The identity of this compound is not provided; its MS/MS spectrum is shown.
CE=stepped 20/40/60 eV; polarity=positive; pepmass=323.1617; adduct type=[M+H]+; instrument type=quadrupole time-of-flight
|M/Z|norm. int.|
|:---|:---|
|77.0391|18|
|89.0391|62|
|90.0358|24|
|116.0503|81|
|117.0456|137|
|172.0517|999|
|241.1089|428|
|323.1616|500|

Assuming [M+H]+, what neutral mass results? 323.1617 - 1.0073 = 322.1544 Da.
Even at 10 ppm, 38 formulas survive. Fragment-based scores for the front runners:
C17H18N6O +0.7 ppm, 100%
C14H27FN2OS2 -1.4 ppm, 83%
C12H18F4N6 +4.7 ppm, 88%
C16H22N2O5 +4.8 ppm, 100%
The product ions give C17H18N6O and C16H22N2O5 the same support; formula: C17H18N6O (+0.7 ppm, RDBE 12).
Candidate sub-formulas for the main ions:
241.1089 C13H13N4O+, loss of C4H6N2
172.0517 C9H6N3O+, loss of C8H13N3
117.0456 C7H5N2+, loss of C10H14N4O
116.0503 C8H6N+, loss of C9H13N5O
Here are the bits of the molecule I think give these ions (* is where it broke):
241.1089 *C1CCN(C(=O)c2cnn(-c3ccccc3)n2)C1
172.0517 *C(=O)c1cnn(-c2ccccc2)n1
Annotation: Cc1cnn(C2CCN(C(=O)c3cnn(-c4ccccc4)n3)C2)c1, C17H18N6O
